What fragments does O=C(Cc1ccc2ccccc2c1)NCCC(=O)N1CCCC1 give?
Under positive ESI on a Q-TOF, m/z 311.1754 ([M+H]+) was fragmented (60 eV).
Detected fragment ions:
strong (>30%): 115.0551 141.0710 [C11H9+]
medium (5-30%): 72.0813 [C4H10N+] 98.0610 [C5H8NO+] 126.0925 [C7H12NO+] 153.0707 [C12H9+]
weak (<5%): 70.0657 [C4H8N+] 114.0921 [C6H12NO+]
